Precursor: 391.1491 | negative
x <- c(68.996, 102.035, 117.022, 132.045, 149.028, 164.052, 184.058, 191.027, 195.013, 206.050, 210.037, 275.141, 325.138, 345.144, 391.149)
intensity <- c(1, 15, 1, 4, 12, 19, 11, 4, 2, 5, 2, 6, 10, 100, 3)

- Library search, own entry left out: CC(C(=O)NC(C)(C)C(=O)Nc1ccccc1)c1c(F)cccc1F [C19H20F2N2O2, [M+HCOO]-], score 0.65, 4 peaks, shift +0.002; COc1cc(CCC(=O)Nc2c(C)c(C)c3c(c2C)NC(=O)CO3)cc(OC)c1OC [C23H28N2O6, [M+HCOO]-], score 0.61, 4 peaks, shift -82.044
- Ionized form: [M+HCOO]-
- Neutral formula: C16H21F3N2O3
- Exercise: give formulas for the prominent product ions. 345.144 C16H20F3N2O3-, 206.050 C10H7FN2O2-, 184.058 C9H8F2NO-, 164.052 C9H7FNO-, 132.045 C8H6NO-
- Mass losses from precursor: CH2O2 (formic acid from the adduct) to 345.144
- Canonical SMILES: COc1ccc(C(NC(=O)NC2(C)CCOCC2)C(F)(F)F)cc1
- MS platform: Bruker timsTOF Pro 2
- Collision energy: stepped 20/40/60 eV
- CCS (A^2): 189.4
